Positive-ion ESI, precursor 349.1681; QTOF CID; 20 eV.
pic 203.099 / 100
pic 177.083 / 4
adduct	[M+H]+
neutral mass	348.1598
candidate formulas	C19H25ClN2O2 (+1.1 ppm), C17H21FN4O3 (+3.0 ppm), C25H20N2 (-5.2 ppm), C15H21ClN8 (+8.8 ppm); 57 CHNOPSFCl formulas within 10 ppm
formula	C17H21FN4O3
groups	amide; carbamate; benzene ring; pyrazole; aryl fluoride
smiles	CCOC(=O)NCC(=O)NC(C)c1cnn(-c2ccc(F)cc2)c1C
